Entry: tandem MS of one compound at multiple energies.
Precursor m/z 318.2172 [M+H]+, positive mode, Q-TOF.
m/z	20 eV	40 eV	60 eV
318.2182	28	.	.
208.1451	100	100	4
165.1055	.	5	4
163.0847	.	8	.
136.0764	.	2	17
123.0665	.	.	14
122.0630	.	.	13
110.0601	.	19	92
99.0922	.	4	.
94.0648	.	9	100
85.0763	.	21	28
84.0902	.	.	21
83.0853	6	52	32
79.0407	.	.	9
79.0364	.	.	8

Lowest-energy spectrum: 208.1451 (C11H18N3O+) on top. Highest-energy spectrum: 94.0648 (C6H8N+) on top.
- Main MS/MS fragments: 208.1451 C11H18N3O+; 136.0764 C8H10NO+; 123.0665 C7H9NO+; 110.0601 C6H8NO+; 94.0648 C6H8N+; 85.0763 C4H9N2+; 83.0853 C6H11+
- Based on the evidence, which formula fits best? C18H27N3O2
- Please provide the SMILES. Cn1ccc(CN2CCN(C(=O)C3CCCCC3)CC2)cc1=O
- Known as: 4-[(4-cyclohexanecarbonylpiperazin-1-yl)methyl]-1-methyl-1,2-dihydropyridin-2-one
